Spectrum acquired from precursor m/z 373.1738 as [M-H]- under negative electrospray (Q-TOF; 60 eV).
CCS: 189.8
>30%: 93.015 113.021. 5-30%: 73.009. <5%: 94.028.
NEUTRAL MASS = 374.1806
FORMULA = C21H24F2N2O2
SMILES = c1(C(NC(=O)CCCNC(=O)c2ccc(F)cc2F)C(C)C)ccccc1
